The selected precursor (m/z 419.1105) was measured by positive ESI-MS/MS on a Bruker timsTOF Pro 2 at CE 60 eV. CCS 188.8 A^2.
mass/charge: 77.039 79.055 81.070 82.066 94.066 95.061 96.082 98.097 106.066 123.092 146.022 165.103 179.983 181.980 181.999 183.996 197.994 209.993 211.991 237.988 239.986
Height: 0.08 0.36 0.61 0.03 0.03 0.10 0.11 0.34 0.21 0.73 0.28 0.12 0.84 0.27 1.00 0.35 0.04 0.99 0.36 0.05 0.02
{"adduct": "[M+H]+", "neutral_mass": "418.1020", "precursor_ion": "C17H19ClF3N4O3+", "fragments": "209.993 C7H4ClF3NO+; 181.999 C6H4ClF3N+; 179.983 C6H2ClF3N+", "formula": "C17H18ClF3N4O3", "rdbe": "9", "groups": "amide, pyridine, trifluoromethyl, aryl chloride", "smiles": "C1(NC(=O)Cn2cc(C(F)(F)F)cc(Cl)c2=O)(c2noc(C)n2)CCCCC1"}
